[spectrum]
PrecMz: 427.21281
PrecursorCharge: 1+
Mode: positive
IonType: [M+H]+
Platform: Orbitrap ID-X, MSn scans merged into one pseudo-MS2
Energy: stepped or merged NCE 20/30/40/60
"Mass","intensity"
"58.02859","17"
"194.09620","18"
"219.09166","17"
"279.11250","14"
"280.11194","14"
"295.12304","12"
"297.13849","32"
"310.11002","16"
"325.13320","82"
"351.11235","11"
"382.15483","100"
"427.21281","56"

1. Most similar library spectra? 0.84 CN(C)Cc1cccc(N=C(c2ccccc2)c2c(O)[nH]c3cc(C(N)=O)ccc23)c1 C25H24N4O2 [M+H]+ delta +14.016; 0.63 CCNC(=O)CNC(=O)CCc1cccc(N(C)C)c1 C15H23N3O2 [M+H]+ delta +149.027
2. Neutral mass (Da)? 426.2056
3. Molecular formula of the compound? C26H26N4O2
4. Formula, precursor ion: C26H27N4O2+
5. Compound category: Indoles and derivatives / Indolecarboxylic acids and derivatives
6. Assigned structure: CNC(=O)c1ccc2c(C(=Nc3cccc(CN(C)C)c3)c3ccccc3)c(O)[nH]c2c1
7. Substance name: MEK inhibitor
